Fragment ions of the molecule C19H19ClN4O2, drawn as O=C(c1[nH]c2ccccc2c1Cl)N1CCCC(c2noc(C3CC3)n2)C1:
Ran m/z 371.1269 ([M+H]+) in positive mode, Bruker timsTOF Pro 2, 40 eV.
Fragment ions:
109.077		8 "C6H9N2+"
126.103		30 "C6H12N3+"
150.011		6 "C8H5ClN+"
152.083		3 "C7H10N3O+"
165.103		3
178.006		33 "C9H5ClNO+"
194.129		100 "C10H16N3O+"
220.108		4 "C11H14N3O2+"
CCS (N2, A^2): 187.2
